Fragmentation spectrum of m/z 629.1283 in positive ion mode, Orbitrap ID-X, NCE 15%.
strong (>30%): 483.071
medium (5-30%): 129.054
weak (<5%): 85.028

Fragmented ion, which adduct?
[M+H]+
What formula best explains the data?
C33H24O13
Give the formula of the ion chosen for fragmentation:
C33H25O13+
Translate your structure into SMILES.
CC1OC(Oc2ccc3ccc(=O)oc3c2-c2c(O)ccc3cc(Oc4ccc5ccc(=O)oc5c4)c(=O)oc23)C(O)C(O)C1O
What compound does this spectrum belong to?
Edgeworoside A
Which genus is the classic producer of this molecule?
Edgeworthia
